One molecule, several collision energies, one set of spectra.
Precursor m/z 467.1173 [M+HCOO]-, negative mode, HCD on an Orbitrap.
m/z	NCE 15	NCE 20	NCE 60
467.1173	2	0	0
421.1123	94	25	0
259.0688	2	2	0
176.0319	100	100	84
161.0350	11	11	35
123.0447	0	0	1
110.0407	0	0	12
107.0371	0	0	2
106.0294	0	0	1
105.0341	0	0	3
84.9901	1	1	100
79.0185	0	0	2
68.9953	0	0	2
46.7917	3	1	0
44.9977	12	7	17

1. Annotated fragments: 421.1123 C19H16F3N4O4-; 161.0350 C8H5N2O2-; 84.9901 CF3O-
2. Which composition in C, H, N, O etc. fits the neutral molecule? C19H17F3N4O4
3. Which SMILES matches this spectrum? O=C(NCCCn1nc(-c2ccco2)ccc1=O)Nc1ccc(OC(F)(F)F)cc1
